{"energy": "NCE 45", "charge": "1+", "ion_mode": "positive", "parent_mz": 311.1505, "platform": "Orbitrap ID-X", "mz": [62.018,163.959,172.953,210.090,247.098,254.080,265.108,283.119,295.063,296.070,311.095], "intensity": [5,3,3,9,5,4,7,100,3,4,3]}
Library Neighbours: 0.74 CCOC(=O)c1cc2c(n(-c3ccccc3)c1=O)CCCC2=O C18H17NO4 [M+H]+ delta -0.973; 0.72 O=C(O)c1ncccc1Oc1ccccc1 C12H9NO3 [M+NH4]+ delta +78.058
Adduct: [M+H]+
Formula: C17H18N4O2
Neutral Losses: C2H4 (ethylene) to 283.119; C2H6O (ethanol) to 265.108
Smiles: CCCc1c(C(=O)OCC)cnc2nc(-c3ccccc3)nn12
